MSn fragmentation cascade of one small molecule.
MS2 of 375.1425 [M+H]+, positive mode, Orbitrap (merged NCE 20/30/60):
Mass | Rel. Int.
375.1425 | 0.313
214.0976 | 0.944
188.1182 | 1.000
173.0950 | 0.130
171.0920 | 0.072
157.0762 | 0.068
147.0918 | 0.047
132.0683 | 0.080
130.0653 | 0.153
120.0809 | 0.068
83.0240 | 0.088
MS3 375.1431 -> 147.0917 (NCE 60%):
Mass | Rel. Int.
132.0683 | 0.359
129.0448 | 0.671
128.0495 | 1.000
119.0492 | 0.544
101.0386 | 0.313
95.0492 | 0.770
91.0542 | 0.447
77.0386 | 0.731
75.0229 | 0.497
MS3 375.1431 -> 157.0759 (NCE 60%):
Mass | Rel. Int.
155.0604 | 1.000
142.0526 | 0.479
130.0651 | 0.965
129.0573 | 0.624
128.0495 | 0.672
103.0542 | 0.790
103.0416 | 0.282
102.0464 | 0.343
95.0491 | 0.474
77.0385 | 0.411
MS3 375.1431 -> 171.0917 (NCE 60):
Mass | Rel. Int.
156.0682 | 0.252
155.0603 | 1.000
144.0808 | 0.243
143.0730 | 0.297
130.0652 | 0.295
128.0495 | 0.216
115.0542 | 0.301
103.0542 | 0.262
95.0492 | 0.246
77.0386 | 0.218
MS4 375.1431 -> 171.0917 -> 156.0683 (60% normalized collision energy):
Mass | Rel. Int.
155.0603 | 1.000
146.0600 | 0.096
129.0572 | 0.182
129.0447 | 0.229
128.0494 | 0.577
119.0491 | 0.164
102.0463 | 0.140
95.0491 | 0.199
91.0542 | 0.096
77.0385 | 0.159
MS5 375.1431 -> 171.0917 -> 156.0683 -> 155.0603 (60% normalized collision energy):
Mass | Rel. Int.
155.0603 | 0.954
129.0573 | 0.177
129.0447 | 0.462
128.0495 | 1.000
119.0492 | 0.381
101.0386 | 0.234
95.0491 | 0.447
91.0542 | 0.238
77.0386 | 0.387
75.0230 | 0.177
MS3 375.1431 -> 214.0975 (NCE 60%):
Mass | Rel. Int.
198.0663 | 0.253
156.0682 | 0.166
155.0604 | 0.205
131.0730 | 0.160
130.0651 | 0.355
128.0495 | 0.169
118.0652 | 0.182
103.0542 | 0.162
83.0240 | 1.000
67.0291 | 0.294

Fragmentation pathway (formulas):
C19H18F3N4O+ -(C9H9F3N2O)-> C10H9N2+
C19H18F3N4O+ -(C8H7F3N2O)-> C11H11N2+ -(CH3)-> C10H8N2+ -(H)-> C10H7N2+
C19H18F3N4O+ -(C7H6F3N)-> C12H12N3O+
FORMULA: C19H17F3N4O
SMILES: Cc1nn(C)c(NC(=O)NCc2cc(F)c(F)c(F)c2)c1-c1ccccc1
